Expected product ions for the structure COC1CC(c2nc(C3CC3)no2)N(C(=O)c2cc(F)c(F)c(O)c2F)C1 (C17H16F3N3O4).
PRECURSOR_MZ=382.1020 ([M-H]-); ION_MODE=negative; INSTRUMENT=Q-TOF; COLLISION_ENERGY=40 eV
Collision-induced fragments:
[220.0222, 100]
[147.0066, 73]
[172.0017, 57]
[240.0284, 54]
[272.0546, 40]
[127.0003, 23]
[315.0610, 21]
[235.0328, 12]
Ion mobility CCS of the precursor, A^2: 189.6
